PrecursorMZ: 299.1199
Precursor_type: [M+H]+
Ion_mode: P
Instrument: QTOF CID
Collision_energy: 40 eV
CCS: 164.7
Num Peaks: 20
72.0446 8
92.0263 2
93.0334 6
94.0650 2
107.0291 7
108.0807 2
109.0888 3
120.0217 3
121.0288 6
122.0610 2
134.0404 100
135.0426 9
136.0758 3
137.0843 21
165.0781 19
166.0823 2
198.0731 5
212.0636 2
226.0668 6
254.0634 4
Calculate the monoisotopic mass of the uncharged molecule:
298.1118
Which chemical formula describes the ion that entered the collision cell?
C17H16FN2O2+
Annotate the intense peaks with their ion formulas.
226.0668 C14H9FNO+; 198.0731 C13H9FN+; 165.0781 C9H11NO2+; 134.0404 C8H5FN+; 121.0288 C7H5O2+; 107.0291 C7H4F+; 93.0334 C6H5O+; 72.0446 C3H6NO+
Assignment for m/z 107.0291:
C7H4F+
The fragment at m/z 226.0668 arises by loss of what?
C3H7NO
Neutral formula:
C17H15FN2O2
Q: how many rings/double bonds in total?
11
functional_groups:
amide, nitrile, benzene ring, aryl fluoride
Annotated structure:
CN(C)C(=O)c1ccc(OCc2ccc(F)cc2C#N)cc1
